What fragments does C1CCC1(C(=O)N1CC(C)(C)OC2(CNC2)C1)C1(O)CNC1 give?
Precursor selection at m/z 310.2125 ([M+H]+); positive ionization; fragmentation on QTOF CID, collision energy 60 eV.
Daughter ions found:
medium (5-30%): 84.0820 108.0451 235.1454. strong (>30%): 77.0395 79.0551 80.0510 81.0709 82.0658 91.0554 96.0451 108.0816 126.0919.
